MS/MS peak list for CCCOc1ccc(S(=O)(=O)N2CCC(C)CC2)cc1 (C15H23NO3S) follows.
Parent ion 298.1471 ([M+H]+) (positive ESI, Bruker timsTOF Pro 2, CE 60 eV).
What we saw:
| M/Z | Abundance | annotation |
| --- | --- | --- |
| 65.039 | 748 | C5H5+ |
| 77.039 | 429 | C6H5+ |
| 79.054 | 217 | C6H7+ |
| 81.034 | 764 |  |
| 84.081 | 204 | C5H10N+ |
| 91.054 | 620 | C7H7+ |
| 93.034 | 1000 | C6H5O+ |
| 98.097 | 843 | C6H12N+ |
| 105.070 | 134 | C8H9+ |
| 107.049 | 67 | C7H7O+ |
| 109.029 | 913 |  |
| 115.055 | 159 | C9H7+ |
